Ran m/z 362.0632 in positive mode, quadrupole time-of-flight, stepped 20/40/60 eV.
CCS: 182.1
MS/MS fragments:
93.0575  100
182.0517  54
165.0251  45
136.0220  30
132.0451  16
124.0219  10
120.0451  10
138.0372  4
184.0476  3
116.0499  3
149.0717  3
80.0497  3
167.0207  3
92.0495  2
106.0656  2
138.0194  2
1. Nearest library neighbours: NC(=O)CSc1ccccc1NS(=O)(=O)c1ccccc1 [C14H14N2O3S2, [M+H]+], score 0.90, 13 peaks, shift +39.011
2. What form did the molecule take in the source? [M+H]+
3. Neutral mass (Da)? 361.0555
4. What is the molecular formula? C16H15N3O3S2
5. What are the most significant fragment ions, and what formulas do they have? 182.0517 C8H10N2OS+; 165.0251 C8H7NOS+; 138.0372 C7H8NS+; 136.0220 C7H6NS+; 124.0219 C6H6NS+; 116.0499 C8H6N+; 93.0575 C6H7N+
6. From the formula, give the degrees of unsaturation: 11
7. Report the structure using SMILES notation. Cc1cc(C#N)ccc1S(=O)(=O)Nc1ccccc1SCC(N)=O
